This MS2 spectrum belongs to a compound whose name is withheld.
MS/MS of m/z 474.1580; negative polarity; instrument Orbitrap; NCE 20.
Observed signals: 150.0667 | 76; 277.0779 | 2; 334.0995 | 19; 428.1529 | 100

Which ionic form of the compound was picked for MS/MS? [M+HCOO]-
Calc. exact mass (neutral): 429.1601
Annotated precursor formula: C25H21FN5O4-
Note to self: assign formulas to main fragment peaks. 428.1529 C24H19FN5O2-, 334.0995 C19H13FN3O2-, 150.0667 C7H8N3O-
m/z 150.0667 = C7H8N3O-
Name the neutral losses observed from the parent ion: CH2O2 (formic acid from the adduct) to 428.1529
State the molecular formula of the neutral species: C24H20FN5O2
RDBE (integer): 17
Substructure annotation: amide; benzene ring; pyridine; pyrazole; aryl fluoride
In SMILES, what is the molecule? c1cc(-c2nn(-c3ccccc3)cc2CC(=O)NCC(=O)Nc2cccnc2)ccc1F
